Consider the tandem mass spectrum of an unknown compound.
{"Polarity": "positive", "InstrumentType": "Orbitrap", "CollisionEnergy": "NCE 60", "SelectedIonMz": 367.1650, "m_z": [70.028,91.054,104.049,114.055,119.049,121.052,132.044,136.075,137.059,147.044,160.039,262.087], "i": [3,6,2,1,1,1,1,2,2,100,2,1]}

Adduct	[M+H]+
Formula	C21H22N2O4
Smiles	Cc1c(NC(=O)c2ccc3c(c2)CCO3)cccc1C(=O)N1CCOCC1
